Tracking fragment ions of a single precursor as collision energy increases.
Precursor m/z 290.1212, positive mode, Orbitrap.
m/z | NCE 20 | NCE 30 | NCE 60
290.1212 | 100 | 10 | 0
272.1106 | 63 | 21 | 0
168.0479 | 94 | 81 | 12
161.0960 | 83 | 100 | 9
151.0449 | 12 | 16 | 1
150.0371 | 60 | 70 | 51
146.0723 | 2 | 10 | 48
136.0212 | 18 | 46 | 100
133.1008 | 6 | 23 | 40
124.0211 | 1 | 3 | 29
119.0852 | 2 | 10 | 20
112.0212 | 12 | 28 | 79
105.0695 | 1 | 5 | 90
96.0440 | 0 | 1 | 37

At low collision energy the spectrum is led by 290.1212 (C16H20NO2S+); at high energy, 136.0212 (C7H6NS+) takes over.
Adduct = [M+H]+
Fragments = 272.1106 C16H18NOS+; 168.0479 C8H10NOS+; 161.0960 C11H13O+; 151.0449 C8H9NS+; 150.0371 C8H8NS+; 146.0723 C10H10O+; 136.0212 C7H6NS+; 133.1008 C10H13+
Formula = C16H19NO2S
Smiles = Cc1cccc(C)c1OCC(O)CSc1ccccn1
